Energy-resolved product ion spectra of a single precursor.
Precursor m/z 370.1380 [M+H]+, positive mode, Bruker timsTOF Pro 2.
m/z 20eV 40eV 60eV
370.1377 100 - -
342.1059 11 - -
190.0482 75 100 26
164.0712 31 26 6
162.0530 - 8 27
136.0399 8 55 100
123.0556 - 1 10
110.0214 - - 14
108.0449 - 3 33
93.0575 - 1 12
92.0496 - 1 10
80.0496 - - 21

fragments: 342.1059 C15H15F3N3O3+; 190.0482 C8H7F3NO+; 162.0530 C7H7F3N+; 108.0449 C6H6NO+; 93.0575 C6H7N+; 80.0496 C5H6N+
formula: C17H18F3N3O3
smiles: n1cc(CNC(=O)c2ccc(C)nc2OCC)ccc1OCC(F)(F)F
name: 2-ethoxy-6-methyl-N-{[6-(2,2,2-trifluoroethoxy)pyridin-3-yl]methyl}pyridine-3-carboxamide
